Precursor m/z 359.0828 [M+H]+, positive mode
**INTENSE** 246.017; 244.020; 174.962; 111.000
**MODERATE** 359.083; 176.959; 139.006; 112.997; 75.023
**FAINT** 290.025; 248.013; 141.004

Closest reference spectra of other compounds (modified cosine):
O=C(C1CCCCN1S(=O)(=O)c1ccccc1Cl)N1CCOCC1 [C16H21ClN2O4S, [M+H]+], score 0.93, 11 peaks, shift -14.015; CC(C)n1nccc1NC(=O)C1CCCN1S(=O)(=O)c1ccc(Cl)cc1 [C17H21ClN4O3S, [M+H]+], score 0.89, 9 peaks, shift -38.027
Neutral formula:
C15H19ClN2O4S
Annotate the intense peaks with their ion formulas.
244.020 C10H11ClNO2S+; 174.962 C6H4ClO2S+; 111.000 C6H4Cl+; 75.023 C6H3+
Output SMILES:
c1cc(S(=O)(=O)N2CCCC2C(=O)N2CCOCC2)ccc1Cl
Instrument:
Bruker timsTOF Pro 2
Collision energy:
stepped 20/40/60 eV
CCS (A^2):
177.5
